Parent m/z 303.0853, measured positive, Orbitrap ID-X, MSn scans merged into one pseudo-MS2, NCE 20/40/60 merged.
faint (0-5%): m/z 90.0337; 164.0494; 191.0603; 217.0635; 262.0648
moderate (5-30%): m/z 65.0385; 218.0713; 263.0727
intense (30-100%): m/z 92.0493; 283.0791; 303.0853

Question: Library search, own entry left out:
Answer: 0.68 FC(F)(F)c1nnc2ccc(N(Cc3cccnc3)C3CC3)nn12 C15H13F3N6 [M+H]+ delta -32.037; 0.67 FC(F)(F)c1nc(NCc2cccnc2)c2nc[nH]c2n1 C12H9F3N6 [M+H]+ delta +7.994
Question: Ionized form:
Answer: [M+H]+
Question: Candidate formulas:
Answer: C15H9F3N4 (+0.3 ppm), C11H14F4O5 (+1.0 ppm), C10H19ClO8 (+3.9 ppm), C8H16ClFN4O5 (-4.3 ppm), C12H11ClN8 (-5.0 ppm); 29 CHNOPSFCl formulas within 5 ppm
Question: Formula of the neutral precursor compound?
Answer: C15H9F3N4
Question: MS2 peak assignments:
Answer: 283.0791 C15H9F2N4+; 263.0727 C15H8FN4+; 218.0713 C14H8N3+
Question: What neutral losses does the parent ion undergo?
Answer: FH (hydrogen fluoride) to 283.0791
Question: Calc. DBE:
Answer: 12
Question: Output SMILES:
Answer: FC(F)(F)c1nc2ccc(-c3nc4ccccc4[nH]3)cc2[nH]1
